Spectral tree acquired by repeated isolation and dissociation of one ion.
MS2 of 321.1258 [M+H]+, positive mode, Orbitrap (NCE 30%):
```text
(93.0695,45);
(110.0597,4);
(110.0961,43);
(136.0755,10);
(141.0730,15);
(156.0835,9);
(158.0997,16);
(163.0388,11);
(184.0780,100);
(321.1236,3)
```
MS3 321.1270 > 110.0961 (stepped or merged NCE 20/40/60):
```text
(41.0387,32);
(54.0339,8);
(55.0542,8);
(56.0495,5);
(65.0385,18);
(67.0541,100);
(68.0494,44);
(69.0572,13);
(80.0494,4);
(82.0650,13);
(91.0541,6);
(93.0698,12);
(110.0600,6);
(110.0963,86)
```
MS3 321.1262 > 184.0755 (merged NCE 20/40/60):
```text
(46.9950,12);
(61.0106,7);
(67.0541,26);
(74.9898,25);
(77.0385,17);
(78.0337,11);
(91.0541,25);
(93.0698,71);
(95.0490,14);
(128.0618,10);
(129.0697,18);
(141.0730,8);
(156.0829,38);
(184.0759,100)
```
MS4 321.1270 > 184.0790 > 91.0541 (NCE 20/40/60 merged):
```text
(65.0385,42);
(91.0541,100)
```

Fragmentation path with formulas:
C16H21N2O3S+ -(C9H9NO3S)-> C7H12N+
C16H21N2O3S+ -(C4H11NO2S)-> C12H10NO+
C16H21N2O3S+ -(C7H7NO2)-> C9H14NOS+ -(C2H7NOS)-> C7H7+
formula	C16H20N2O3S
smiles	CSC1CC2CCC(C1)N2C(=O)Nc1ccc2c(c1)OCO2
